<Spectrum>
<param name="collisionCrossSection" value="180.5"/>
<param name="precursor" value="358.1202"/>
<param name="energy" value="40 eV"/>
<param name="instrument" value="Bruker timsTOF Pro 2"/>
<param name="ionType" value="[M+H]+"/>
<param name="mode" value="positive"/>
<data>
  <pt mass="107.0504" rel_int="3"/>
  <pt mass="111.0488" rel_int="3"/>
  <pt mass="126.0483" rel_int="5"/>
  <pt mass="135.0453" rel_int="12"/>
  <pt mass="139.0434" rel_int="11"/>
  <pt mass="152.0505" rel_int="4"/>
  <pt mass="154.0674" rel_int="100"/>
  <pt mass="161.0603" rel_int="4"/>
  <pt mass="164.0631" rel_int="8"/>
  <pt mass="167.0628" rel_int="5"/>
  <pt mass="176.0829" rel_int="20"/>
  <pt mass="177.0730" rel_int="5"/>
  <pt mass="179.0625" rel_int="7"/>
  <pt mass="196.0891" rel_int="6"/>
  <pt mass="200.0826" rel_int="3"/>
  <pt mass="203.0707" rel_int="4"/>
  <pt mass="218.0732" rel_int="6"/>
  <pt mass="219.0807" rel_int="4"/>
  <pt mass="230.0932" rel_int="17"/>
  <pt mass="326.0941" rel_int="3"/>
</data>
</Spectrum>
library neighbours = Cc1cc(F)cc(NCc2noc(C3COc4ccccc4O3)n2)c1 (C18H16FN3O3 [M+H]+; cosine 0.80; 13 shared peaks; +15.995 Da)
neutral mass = 357.1125
formula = C18H16FN3O4
smiles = COc1ccc(F)c(NCc2noc(C3COc4ccccc4O3)n2)c1
name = N-{[5-(2,3-dihydro-1,4-benzodioxin-2-yl)-1,2,4-oxadiazol-3-yl]methyl}-2-fluoro-5-methoxyaniline
